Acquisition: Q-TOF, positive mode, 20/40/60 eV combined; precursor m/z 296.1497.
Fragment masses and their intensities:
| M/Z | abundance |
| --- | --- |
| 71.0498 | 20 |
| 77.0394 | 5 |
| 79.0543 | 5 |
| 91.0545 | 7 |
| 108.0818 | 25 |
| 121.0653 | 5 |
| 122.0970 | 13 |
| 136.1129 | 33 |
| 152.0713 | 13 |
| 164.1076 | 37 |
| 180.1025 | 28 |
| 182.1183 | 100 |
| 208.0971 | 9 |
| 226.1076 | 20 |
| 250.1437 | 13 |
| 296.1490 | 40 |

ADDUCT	[M+H-H2O]+
FORMULA	C15H23NO6
GROUPS	carboxylic acid; alcohol; carbamate; piperidine
SMILES	O=C(OC1CCOC1)N1CCCC(O)(C2(C(=O)O)CCC2)C1
